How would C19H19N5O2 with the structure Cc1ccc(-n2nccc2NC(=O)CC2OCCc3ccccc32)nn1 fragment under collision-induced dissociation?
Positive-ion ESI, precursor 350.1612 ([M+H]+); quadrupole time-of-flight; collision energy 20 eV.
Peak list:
peak_mz: 133.066, 176.094, 202.073, 350.162
Int.: 36.4, 100.0, 6.3, 6.9
